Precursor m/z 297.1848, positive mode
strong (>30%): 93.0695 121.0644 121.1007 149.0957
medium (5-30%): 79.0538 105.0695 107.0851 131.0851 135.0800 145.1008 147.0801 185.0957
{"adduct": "[M+H]+", "formula": "C20H24O2", "fragments": "149.0957 C10H13O+, 121.1007 C9H13+, 121.0644 C8H9O+", "rdbe": "9", "class": "Androstane steroids", "groups": "ketone; steroid-type tetracycle", "name": "Exemestane", "smiles": "C=C1CC2C(CCC3(C)C(=O)CCC23)C2(C)C=CC(=O)C=C12", "instrument": "Orbitrap ID-X", "collision_energy": "NCE 30"}
